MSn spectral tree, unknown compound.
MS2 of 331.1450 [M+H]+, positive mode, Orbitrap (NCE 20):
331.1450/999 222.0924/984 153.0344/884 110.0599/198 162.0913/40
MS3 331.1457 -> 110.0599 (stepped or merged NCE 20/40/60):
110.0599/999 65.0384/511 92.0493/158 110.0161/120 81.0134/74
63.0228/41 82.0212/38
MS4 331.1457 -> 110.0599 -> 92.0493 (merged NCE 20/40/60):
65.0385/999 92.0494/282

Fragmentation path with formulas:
C18H20FN2O3+ -(C12H12FNO2)-> C6H8NO+ -(H2O)-> C6H6N+
{"formula": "C18H19FN2O3", "smiles": "COc1ccc(C(=O)N2CCC(Oc3ccc(C)cn3)C2)cc1F"}
